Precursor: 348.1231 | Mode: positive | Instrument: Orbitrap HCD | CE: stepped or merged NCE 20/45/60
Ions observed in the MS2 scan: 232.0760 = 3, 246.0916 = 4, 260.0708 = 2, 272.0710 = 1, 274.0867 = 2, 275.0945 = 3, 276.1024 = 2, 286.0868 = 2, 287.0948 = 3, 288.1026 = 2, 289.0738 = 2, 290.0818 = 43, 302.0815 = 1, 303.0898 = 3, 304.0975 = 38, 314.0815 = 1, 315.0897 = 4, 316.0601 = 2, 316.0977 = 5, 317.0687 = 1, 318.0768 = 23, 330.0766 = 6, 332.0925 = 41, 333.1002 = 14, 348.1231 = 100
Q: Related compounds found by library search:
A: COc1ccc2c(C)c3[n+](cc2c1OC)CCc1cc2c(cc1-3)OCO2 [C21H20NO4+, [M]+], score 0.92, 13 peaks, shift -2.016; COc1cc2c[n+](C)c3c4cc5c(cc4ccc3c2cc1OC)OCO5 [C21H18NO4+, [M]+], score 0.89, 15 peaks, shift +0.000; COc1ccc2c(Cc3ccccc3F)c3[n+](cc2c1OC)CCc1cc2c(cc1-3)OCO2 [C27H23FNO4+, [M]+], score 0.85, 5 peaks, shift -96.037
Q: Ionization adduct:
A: [M]+
Q: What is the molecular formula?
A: C21H18NO4+
Q: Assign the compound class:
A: Quaternary benzophenanthridine alkaloids
Q: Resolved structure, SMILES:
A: COc1ccc2c(c[n+](C)c3c4cc5c(cc4ccc23)OCO5)c1OC
Q: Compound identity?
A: chelerythrine
Q: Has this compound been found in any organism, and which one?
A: Sanguinaria canadensis, Eschscholzia californica and 41 more
